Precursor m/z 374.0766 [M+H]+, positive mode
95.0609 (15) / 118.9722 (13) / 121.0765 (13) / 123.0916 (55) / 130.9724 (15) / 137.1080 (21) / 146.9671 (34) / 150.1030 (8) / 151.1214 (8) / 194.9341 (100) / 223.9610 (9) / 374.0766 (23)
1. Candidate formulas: C15H20ClN3O2S2 (+2.1 ppm), C18H10F3N3O3 (+5.1 ppm), C10H9F6N7O2 (-7.7 ppm); 152 CHNOPSFCl formulas within 10 ppm
2. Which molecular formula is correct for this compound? C15H20ClN3O2S2
3. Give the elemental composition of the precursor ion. C15H21ClN3O2S2+
4. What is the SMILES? CCn1nccc1C1CCN(S(=O)(=O)c2cc(C)c(Cl)s2)CC1
5. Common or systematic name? 1-[(5-chloro-4-methylthiophen-2-yl)sulfonyl]-4-(1-ethyl-1H-pyrazol-5-yl)piperidine
6. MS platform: Bruker timsTOF Pro 2
7. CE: 40 eV
8. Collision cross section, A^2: 190.6
